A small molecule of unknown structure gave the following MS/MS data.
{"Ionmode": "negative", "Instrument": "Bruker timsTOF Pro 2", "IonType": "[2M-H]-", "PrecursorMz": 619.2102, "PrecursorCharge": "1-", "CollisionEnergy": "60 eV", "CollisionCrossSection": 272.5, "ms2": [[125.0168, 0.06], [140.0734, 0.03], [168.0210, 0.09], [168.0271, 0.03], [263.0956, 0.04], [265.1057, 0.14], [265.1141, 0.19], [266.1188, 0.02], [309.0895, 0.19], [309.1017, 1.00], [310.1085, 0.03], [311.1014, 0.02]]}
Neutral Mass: 310.1084
Fragments: 309.1017 C15H18ClN2O3-, 263.0956 C14H16ClN2O-, 125.0168 C7H6Cl-
Formula: C15H19ClN2O3
Rdbe: 7
Groups: carboxylic acid, amide, tertiary amine, benzene ring, piperidine, aryl chloride
Smiles: c1cc(C(=O)NC2CCN(CC(=O)O)CC2)cc(C)c1Cl
